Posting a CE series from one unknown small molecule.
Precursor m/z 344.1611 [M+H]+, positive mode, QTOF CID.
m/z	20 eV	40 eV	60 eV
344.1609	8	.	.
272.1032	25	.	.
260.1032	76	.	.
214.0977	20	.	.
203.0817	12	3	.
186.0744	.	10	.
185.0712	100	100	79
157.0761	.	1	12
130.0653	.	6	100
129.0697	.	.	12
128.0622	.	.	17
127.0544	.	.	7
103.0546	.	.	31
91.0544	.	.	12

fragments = 272.1032 C14H14N3O3+, 260.1032 C13H14N3O3+, 214.0977 C12H12N3O+, 185.0712 C11H9N2O+, 157.0761 C10H9N2+, 91.0544 C7H7+
formula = C18H21N3O4
smiles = Cc1ccc(-c2cc(C(=O)N(CC(=O)O)C3CCOCC3)[nH]n2)cc1
